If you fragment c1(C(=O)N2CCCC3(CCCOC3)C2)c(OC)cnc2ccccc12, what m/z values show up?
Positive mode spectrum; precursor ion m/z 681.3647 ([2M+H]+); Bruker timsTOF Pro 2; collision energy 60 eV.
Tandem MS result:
**big peaks (> 30 %)** 341.1862 [C20H25N2O3+]
**mid-size peaks (5–30 %)** 186.0556 [C11H8NO2+]
**small peaks (≤ 5 %)** 160.0776 [C10H10NO+]
CCS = 261.1
